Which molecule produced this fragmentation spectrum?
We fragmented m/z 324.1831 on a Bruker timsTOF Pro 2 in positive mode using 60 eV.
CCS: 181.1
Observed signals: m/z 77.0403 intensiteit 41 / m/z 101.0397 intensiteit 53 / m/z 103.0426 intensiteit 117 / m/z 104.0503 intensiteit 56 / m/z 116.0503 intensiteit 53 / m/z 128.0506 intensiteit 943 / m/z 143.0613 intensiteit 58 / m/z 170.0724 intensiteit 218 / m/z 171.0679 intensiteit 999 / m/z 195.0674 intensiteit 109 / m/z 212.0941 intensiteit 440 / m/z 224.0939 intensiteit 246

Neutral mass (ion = [M+H]+): 324.1831 - 1.0073 = 323.1758 Da.
20 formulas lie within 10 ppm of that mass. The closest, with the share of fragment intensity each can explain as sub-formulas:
C15H22FN5O2 +0.2 ppm, 40%
C16H26N3O2P -1.4 ppm, 38%
C18H21N5O +3.8 ppm, 99%
C15H25N5OS -6.7 ppm, 38%
Of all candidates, C18H21N5O explains the product ions best (+3.8 ppm, RDBE 11).
Can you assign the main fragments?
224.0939 C12H10N5+, loss of C6H12O
212.0941 C11H10N5+, loss of C7H12O
195.0674 C11H7N4+, loss of C7H15NO
171.0679 C9H7N4+, loss of C9H15NO
77.0403 C6H5+, loss of C12H17N5O; phenyl
Structural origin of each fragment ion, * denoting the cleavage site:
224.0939 *CN(*)c1cc(-c2ccccc2)nc2ncnn12
195.0674 *c1cc(-c2ccccc2)nc2ncnn12
77.0403 *c1ccccc1
Solution: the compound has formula C18H21N5O and SMILES CC1CC(CO)CCN1c1cc(-c2ccccc2)nc2ncnn12.
